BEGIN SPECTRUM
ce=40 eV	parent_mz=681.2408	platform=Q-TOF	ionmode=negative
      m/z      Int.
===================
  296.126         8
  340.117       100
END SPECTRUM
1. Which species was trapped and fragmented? [2M-H]-
2. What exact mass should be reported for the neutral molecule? 341.1239
3. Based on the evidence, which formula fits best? C17H18F3NO3
4. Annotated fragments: 340.117 C17H17F3NO3-; 296.126 C16H17F3NO-
5. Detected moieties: carboxylic acid; amide; benzene ring; pyrrolidine; trifluoromethyl
6. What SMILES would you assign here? CC1(C(=O)O)CCN(C(=O)C2CC2c2ccc(C(F)(F)F)cc2)C1
